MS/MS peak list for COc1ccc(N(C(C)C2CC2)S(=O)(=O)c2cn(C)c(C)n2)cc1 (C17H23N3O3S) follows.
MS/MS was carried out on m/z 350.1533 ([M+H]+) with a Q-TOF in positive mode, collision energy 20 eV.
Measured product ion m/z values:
97.0760 [112]  108.0444 [24]  122.0602 [38]  123.0683 [725]  136.0756 [24]  150.0920 [22]  191.1310 [102]  282.0914 [1000]  284.0895 [74]  350.1537 [741]
